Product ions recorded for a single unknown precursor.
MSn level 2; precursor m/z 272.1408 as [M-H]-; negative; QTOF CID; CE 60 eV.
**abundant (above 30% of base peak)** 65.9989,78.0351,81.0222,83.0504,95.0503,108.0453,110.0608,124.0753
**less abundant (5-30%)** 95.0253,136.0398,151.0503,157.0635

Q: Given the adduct [M-H]-, what is the neutral mass? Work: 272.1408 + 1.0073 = 273.1481 Da.
The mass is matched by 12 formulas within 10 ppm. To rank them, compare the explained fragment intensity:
C15H19N3O2 +1.3 ppm, 100%
C8H16FN9O +6.9 ppm, 97%
C12H20FN3O3 -2.9 ppm, 96%
C13H24NO3P -4.8 ppm, 96%
C14H24ClNO2 -5.4 ppm, 94%
C15H19N3O2 was retained as the molecular formula: +1.3 ppm, RDBE 8, best fragment agreement.
Peak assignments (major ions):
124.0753 C7H10NO-, loss of C8H8N2O
108.0453 C6H6NO-, loss of C9H12N2O
95.0503 C6H7O-, loss of C9H11N3O
81.0222 C4H3NO-, loss of C11H15N2O
78.0351 C5H4N-, loss of C10H14N2O2
Answer: 3-methyl-5-(propan-2-yl)-N-[1-(pyridin-3-yl)ethyl]-1,2-oxazole-4-carboxamide; C15H19N3O2; Cc1noc(C(C)C)c1C(=O)NC(C)c1cccnc1
